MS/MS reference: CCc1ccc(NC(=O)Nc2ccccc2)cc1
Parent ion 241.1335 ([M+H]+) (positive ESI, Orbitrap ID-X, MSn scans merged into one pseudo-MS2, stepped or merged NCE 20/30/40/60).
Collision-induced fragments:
51.0228 , 33 / 66.0461 , 4 / 77.0383 , 33 = C6H5+ / 79.0539 , 4 = C6H7+ / 92.0491 , 3 = C6H6N+ / 93.0570 , 18 = C6H7N+ / 93.0695 , 3 = C7H9+ / 94.0648 , 100 = C6H8N+ / 95.0488 , 25 / 105.0443 , 4 = C6H5N2+ / 120.0806 , 4 = C8H10N+ / 122.0961 , 45 = C8H12N+ / 241.1338 , 66 = C15H17N2O+
